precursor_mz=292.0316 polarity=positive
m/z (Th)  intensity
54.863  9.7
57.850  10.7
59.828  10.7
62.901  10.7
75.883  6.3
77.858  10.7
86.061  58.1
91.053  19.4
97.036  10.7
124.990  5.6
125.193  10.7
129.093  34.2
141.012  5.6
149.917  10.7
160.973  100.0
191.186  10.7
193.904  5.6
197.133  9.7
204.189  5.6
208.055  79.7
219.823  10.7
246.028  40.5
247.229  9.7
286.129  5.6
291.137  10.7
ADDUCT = [M+H]+
FORMULA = C10H13NO5S2
SMILES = Cc1ccc(S(=O)(=O)N2CCOCC2C(=O)O)s1
INSTRUMENT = Bruker timsTOF Pro 2
COLLISION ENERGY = stepped 20/40/60 eV
CCS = 166.4
